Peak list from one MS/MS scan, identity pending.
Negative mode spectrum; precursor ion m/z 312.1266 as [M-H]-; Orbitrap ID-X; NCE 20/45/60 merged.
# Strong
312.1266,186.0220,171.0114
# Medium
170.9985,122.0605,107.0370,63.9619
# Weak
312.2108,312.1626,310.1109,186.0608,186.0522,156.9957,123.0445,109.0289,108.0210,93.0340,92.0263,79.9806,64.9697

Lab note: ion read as [M-H]-, so M = 312.1266 + 1.0073 = 313.1339 Da.
Formula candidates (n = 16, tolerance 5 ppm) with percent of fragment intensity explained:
C16H16FN5O 0.0 ppm, 81%
C9H24N5O3PS +0.4 ppm, 98%
C8H20FN7O3S +2.0 ppm, 98%
C15H23NO4S -2.9 ppm, 99%
C13H17F2N5O2 -3.7 ppm, 85%
Result: C15H23NO4S (-2.9 ppm, RDBE 5). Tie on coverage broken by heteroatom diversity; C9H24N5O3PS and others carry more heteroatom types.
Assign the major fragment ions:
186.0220 C7H8NO3S-, loss of C8H14O
171.0114 C7H7O3S-, loss of C8H15NO
170.9985 C6H5NO3S-, loss of C9H17O
63.9619 O2S-, loss of C15H22NO2
Here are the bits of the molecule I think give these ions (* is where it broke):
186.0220 *NS(=O)(=O)c1cccc(OC)c1
171.0114 *S(=O)(=O)c1cccc(OC)c1
170.9985 *NS(=O)(=O)c1cccc(O*)c1
Structure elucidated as COc1cccc(S(=O)(=O)NCC(O)C2CCCCC2)c1; its formula is C15H23NO4S.
